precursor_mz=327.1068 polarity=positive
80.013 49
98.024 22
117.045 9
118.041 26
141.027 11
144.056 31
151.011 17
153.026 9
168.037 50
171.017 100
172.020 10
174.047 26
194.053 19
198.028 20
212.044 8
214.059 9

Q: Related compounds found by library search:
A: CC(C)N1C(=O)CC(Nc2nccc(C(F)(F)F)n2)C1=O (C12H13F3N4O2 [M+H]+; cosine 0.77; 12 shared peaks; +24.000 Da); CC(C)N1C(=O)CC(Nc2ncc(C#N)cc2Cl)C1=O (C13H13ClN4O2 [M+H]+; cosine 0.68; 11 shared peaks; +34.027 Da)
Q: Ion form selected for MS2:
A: [M+H]+
Q: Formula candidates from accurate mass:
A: C14H13F3N4O2 (+1.4 ppm), C14H25Cl2O2P (+8.0 ppm), C12H12F6N4 (+8.9 ppm); 69 CHNOPSFCl formulas within 10 ppm
Q: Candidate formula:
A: C14H13F3N4O2
Q: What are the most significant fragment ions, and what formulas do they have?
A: 174.047 C9H5FN3+, 171.017 C7H2F3N2+, 144.056 C8H6N3+, 98.024 C4H4NO2+, 80.013 C4H2NO+
Q: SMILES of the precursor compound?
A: CC(C)N1C(=O)CC(Nc2nc(C(F)(F)F)ccc2C#N)C1=O
Q: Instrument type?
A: Bruker timsTOF Pro 2
Q: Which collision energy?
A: 60 eV
Q: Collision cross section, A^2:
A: 170.2
